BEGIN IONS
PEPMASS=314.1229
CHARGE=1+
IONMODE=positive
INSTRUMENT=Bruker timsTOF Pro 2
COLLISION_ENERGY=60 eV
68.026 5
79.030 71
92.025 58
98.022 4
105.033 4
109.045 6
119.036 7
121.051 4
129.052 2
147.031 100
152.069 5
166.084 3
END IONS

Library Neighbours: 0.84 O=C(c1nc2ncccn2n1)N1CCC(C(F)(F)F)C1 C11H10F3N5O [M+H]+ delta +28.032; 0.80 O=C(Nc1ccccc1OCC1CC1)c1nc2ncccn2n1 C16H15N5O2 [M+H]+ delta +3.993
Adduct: [M+H]+
Candidate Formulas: C14H19NO7 (-1.7 ppm), C13H14F3N5O (+1.8 ppm), C13H20ClN5S (+9.0 ppm), C9H21Cl2N7O (-9.1 ppm); 37 CHNOPSFCl formulas within 10 ppm
Formula: C13H14F3N5O
Fragments: 152.069 C6H9F3N+, 147.031 C6H3N4O+, 105.033 C7H5O+
Name: 1-{[1,2,4]triazolo[1,5-a]pyrimidine-2-carbonyl}-2-(trifluoromethyl)azepane
Smiles: O=C(c1nc2ncccn2n1)N1CCCCCC1C(F)(F)F
